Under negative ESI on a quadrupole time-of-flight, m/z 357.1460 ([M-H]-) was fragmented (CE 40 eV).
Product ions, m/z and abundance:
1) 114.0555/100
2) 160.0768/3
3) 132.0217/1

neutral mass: 358.1529
formula: C19H22N2O5
fragments: 160.0768 C10H10NO-, 114.0555 C5H8NO2-
smiles: Cc1noc(C)c1COc1ccc(CC(=O)N2CCCC2C(=O)O)cc1
name: (2R)-1-(2-{4-[(3,5-dimethyl-1,2-oxazol-4-yl)methoxy]phenyl}acetyl)pyrrolidine-2-carboxylic acid
